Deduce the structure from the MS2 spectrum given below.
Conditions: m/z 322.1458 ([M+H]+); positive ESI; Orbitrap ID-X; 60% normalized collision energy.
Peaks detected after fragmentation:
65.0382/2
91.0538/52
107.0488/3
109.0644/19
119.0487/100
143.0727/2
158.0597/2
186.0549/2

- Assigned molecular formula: C17H23NO3S
- Structure, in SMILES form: Cc1ccccc1C(=O)N1CC(S(=O)(=O)C2CCCCC2)C1
